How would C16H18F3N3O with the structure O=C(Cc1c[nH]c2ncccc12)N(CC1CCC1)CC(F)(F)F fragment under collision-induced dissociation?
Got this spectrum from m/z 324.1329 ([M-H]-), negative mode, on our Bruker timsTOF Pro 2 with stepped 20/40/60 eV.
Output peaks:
mz	int [%]
68.997	5
129.047	5
153.045	7
196.051	4
236.082	24
264.115	44
284.123	14
324.133	100
CCS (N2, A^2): 168.0
